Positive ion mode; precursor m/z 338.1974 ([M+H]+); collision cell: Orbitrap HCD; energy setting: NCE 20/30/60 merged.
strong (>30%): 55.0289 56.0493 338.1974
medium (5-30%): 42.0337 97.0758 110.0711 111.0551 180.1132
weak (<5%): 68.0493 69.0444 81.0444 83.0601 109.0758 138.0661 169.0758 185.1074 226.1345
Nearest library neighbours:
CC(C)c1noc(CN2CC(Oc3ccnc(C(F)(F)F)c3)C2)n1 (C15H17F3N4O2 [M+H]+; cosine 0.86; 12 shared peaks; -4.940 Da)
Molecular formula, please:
C19H23N5O
Which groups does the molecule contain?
tertiary amine, benzene ring, imidazole
Compound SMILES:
CC(C)c1noc(CN2CC(n3c(C4CC4)nc4ccccc43)C2)n1
